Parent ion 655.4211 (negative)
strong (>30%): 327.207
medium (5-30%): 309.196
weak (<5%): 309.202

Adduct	[2M-H]-
Formula	C20H28N2O2
Fragments	327.207 C20H27N2O2-, 309.196 C20H25N2O-
Smiles	O=C(O)CCCC1CCCC(NCCc2ccc3[nH]ccc3c2)C1
Instrument	Bruker timsTOF Pro 2
Collision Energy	20/40/60 eV combined
Ccs	258.1
